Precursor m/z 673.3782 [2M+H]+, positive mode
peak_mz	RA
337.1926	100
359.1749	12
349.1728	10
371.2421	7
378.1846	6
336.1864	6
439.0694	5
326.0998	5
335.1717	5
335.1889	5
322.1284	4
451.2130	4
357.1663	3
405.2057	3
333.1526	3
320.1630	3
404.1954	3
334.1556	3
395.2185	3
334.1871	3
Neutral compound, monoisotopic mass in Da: 336.1849. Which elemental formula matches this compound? C18H25FN2O3. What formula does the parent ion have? C36H51F2N4O6+. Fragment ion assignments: 337.1926 C18H26FN2O3+. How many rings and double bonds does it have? 7. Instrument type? Bruker timsTOF Pro 2. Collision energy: 20 eV. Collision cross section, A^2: 251.9.
